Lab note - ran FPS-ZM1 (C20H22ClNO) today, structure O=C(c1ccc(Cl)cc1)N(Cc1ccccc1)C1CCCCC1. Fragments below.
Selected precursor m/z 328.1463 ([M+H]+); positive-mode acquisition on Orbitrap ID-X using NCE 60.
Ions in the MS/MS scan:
strong (>30%): 91.0540
medium (5-30%): 55.0541 138.9945
